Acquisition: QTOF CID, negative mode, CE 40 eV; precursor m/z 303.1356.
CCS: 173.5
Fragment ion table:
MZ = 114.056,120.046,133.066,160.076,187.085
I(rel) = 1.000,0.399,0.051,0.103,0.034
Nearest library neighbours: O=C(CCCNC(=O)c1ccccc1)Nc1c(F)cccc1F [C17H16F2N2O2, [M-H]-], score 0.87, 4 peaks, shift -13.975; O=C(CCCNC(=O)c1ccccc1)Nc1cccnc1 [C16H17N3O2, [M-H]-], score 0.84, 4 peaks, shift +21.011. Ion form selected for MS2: [M-H]-. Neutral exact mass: 304.1423. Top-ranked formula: C16H20N2O4. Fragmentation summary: 160.076 C10H10NO-; 120.046 C7H6NO-; 114.056 C5H8NO2-. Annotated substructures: carboxylic acid; amide; benzene ring. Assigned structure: O=C(CCCNC(=O)c1ccccc1)NC(C(=O)O)C1CC1.
